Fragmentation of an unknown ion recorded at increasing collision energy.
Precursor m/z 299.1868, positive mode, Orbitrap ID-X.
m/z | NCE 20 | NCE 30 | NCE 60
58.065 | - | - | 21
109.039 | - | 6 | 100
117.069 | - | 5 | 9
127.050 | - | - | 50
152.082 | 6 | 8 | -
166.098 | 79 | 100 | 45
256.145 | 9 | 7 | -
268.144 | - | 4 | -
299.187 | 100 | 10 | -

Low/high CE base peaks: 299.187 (C17H23N4O+) / 109.039 (C5H5N2O+).
{"adduct": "[M+H]+", "fragments": "166.098 C8H12N3O+, 109.039 C5H5N2O+, 58.065 C3H8N+", "formula": "C17H22N4O", "smiles": "Cc1cc(C(=O)N2CCN(C)C(Cc3ccccc3)C2)n[nH]1"}
